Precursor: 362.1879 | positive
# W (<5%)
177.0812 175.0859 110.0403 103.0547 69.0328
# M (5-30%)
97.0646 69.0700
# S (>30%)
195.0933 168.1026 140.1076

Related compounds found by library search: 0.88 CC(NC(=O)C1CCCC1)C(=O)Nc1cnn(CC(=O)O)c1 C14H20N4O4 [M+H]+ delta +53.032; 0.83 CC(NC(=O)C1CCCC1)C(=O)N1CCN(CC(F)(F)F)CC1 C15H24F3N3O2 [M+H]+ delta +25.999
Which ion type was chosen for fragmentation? [M+H]+
Monoisotopic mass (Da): 361.1802
Formula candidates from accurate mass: C19H24FN3O3 (+1.3 ppm), C16H28ClF4NO (+3.0 ppm), C14H25ClFN7O (+3.6 ppm), C13H25FN7O2P (+4.1 ppm), C11H29ClFN7OS (-5.7 ppm); 59 CHNOPSFCl formulas within 10 ppm
So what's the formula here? C19H24FN3O3
Inferred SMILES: C1CCN(c2cc(NC(=O)C(C)NC(=O)C3CCCC3)ccc2F)C1=O
MS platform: Bruker timsTOF Pro 2
Which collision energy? 20/40/60 eV combined
Collision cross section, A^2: 182.5
